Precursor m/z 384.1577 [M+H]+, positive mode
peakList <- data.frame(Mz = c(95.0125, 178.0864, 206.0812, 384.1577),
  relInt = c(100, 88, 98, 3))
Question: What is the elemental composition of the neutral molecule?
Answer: C17H25N3O5S
Question: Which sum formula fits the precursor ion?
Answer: C17H26N3O5S+
Question: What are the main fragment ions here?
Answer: 206.0812 C11H12NO3+; 178.0864 C10H12NO2+; 95.0125 C5H3O2+
Question: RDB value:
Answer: 7
Question: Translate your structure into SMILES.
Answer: O=C(NCCN1CCS(=O)(=O)CC1)C1CCCCN1C(=O)c1ccco1
Question: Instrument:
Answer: Orbitrap ID-X
Question: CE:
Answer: NCE 20/30/60 merged
